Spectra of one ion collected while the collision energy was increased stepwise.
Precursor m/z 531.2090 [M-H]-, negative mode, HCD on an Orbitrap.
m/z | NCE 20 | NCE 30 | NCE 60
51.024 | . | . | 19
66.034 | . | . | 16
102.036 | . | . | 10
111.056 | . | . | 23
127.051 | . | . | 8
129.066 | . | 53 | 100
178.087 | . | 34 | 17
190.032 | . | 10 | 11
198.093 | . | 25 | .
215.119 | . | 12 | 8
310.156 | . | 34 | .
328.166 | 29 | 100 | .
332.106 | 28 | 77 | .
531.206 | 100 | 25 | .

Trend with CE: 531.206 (C26H32FN4O5S-) dominant early, 129.066 (C5H9N2O2-) dominant late.
Fragments: 328.166 C18H22N3O3-, 310.156 C18H20N3O2-, 215.119 C13H15N2O-, 190.032 C10H8NOS-, 178.087 C10H12NO2-, 129.066 C5H9N2O2-, 111.056 C5H7N2O-, 66.034 C4H4N-
Formula: C26H33FN4O5S
Smiles: c1c(-c2scnc2C)ccc(CNC(=O)C2CC(O)CN2C(=O)C(NC(=O)C2(F)CC2)C(C)(C)C)c1O
